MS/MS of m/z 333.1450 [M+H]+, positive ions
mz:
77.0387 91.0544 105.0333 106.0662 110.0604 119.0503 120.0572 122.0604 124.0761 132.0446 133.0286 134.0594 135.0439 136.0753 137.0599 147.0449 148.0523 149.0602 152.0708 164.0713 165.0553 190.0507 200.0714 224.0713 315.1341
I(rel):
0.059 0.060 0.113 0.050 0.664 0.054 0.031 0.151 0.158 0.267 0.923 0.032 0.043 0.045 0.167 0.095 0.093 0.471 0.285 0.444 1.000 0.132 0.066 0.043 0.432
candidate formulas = C9H22ClFN6O4 (+0.6 ppm), C17H20N2O5 (+1.5 ppm), C13H24F3O4P (+3.9 ppm), C16H23F2O3P (+7.3 ppm), C12H18F2N6O3 (-9.4 ppm); 60 CHNOPSFCl formulas within 10 ppm
formula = C17H20N2O5
smiles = COc1ccc(CNC(=O)CCc2c(C)noc2C)cc1C(=O)O
instrument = Bruker timsTOF Pro 2
collision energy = 40 eV
ccs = 169.5
